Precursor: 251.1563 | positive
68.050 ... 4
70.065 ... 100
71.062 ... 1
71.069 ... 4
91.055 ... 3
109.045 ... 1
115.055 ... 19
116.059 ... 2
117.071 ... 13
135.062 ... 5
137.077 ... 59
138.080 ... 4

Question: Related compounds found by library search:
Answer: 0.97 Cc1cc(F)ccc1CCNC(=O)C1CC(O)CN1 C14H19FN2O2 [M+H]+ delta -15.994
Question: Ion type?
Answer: [M+H]+
Question: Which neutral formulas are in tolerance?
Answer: C11H20F2N2O2 (-1.0 ppm), C14H19FN2O (+3.5 ppm), C13H24ClFO (-3.8 ppm), C14H22N2S (-5.4 ppm), C7H16F2N8 (+9.7 ppm); 9 CHNOPSFCl formulas within 10 ppm
Question: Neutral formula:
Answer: C14H19FN2O
Question: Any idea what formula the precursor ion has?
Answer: C14H20FN2O+
Question: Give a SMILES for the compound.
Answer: Cc1cc(CCNC(=O)C2CCCN2)ccc1F
Question: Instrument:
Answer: Bruker timsTOF Pro 2
Question: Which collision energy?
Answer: 40 eV
Question: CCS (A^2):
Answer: 160.8
